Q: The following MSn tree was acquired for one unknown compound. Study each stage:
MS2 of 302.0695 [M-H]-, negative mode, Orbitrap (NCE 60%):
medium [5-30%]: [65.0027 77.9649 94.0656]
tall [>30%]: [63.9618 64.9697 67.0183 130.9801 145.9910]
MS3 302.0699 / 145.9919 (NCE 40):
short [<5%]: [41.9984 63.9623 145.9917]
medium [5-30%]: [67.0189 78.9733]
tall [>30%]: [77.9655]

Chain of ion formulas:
C12H16NO6S-, minus C8H12O3 gives C4H4NO3S-
Formula: C12H17NO6S. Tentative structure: COCC1(C(=O)O)CCN(S(=O)(=O)c2ccoc2)CC1.
